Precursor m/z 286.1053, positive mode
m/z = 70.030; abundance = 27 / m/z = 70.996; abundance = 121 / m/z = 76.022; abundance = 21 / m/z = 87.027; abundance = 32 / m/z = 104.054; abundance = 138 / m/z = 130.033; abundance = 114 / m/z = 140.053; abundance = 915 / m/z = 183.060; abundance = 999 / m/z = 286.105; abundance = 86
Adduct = [M+H]+
Neutral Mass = 285.0970
Candidate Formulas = C9H12FN7O3 (-1.9 ppm), C12H19N3OS2 (+3.8 ppm), C14H17F2NOS (-6.6 ppm); 33 CHNOPSFCl formulas within 10 ppm
Formula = C12H19N3OS2
Smiles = CC(C)c1nc(CNC(=O)N2CCSCC2)cs1
Name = N-{[2-(propan-2-yl)-1,3-thiazol-4-yl]methyl}thiomorpholine-4-carboxamide
Instrument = Bruker timsTOF Pro 2
Collision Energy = 20/40/60 eV combined
Ccs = 167.2
